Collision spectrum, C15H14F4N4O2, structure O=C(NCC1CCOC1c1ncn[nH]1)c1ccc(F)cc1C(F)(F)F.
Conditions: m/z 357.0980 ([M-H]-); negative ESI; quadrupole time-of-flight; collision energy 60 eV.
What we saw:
163.019=100.0
143.011=29.4
123.004=44.2
108.054=12.4
